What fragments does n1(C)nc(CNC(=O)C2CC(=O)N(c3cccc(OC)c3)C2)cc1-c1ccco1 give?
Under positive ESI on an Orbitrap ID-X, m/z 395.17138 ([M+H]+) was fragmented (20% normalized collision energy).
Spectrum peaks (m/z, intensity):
ions <- data.frame(mz = c(395.17120, 377.16058, 260.10294, 218.08134, 161.07083, 136.07558),
  intensity = c(0.60, 0.06, 0.48, 0.04, 1.00, 0.05))
